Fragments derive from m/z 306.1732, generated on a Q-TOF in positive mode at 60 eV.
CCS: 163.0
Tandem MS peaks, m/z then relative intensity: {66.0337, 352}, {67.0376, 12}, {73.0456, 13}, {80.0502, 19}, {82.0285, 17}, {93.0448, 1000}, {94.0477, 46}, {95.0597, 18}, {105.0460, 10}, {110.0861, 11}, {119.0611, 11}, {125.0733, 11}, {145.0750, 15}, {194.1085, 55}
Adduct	[M+H]+
Formula	C15H20FN5O
Smiles	CN(Cc1ccon1)CC1CC(F)CN1Cc1cncnc1
